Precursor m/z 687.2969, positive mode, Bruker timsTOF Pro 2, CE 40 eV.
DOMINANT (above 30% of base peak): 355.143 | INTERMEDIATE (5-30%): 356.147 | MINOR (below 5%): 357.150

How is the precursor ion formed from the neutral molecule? [2M+Na]+. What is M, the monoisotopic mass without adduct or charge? 332.1536. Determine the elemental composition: C18H21FN2O3.
